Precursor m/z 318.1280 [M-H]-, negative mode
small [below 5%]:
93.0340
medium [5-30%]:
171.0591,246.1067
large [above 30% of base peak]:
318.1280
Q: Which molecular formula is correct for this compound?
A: C16H21N3O2S
Q: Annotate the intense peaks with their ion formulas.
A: 246.1067 C13H16N3S-
Q: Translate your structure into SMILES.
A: CC(Oc1ccccc1)C(=O)Nc1nnc(CC(C)(C)C)s1
Q: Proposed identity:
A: N-[5-(2,2-dimethylpropyl)-1,3,4-thiadiazol-2-yl]-2-phenoxypropanamide
Q: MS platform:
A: Orbitrap ID-X
Q: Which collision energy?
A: 20% (normalized)
